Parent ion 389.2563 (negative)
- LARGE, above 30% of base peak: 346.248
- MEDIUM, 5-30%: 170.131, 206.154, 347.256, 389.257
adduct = [M-H]-
candidate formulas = C21H34N4O3 (+1.2 ppm), C19H39N2O4P (-3.0 ppm), C20H39ClN2O3 (-3.4 ppm), C18H35F5N2O (-8.7 ppm); 25 CHNOPSFCl formulas within 10 ppm
formula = C21H34N4O3
fragments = 346.248 C20H32N3O2-; 206.154 C13H20NO-; 170.131 C8H16N3O-
smiles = NC(=O)N1CCCC(CNC(=O)CNC(=O)CC23CC4CC(CC(C4)C2)C3)C1
instrument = Bruker timsTOF Pro 2
collision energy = stepped 20/40/60 eV
ccs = 199.5
